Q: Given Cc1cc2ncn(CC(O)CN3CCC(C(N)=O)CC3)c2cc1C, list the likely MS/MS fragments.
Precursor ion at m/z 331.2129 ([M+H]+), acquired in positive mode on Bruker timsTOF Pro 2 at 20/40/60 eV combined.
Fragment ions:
mz,intensity,formula
185.1291,100,C9H17N2O2+
331.2132,81,C18H27N4O2+
141.1028,76,C7H13N2O+
98.0601,18,C5H8NO+
96.0809,16,C6H10N+
112.0760,14,C6H10NO+
161.1076,4,C10H13N2+
84.0805,3,C5H10N+
CCS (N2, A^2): 175.3
